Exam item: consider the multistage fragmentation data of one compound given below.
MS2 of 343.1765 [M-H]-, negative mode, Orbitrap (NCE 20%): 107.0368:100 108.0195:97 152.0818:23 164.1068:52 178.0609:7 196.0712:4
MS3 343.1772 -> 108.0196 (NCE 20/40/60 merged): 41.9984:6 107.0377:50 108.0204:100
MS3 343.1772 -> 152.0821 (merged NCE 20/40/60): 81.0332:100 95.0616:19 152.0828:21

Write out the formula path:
C18H23N4O3- -(C14H21NO2)-> C4H2N3O-
C18H23N4O3- -(C11H13NO2)-> C7H10N3O-
FORMULA	C18H24N4O3
SMILES	CCCCOc1ccc(NC(=O)Nc2cnn(C3CCOC3)c2)cc1
